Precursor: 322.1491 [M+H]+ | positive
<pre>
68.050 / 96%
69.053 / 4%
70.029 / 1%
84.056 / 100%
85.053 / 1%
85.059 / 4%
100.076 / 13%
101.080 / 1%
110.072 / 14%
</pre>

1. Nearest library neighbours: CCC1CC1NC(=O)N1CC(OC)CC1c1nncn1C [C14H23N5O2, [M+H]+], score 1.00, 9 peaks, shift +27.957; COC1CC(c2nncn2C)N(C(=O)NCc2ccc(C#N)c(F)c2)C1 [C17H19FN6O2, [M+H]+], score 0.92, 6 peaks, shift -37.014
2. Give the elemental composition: C12H18F3N5O2
3. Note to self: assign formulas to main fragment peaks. 100.076 C5H10NO+, 84.056 C3H6N3+, 68.050 C4H6N+
4. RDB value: 5
5. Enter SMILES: COC1CC(c2nncn2C)N(C(=O)NC(C)C(F)(F)F)C1
6. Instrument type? Bruker timsTOF Pro 2
7. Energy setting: 60 eV
8. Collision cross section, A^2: 170.0
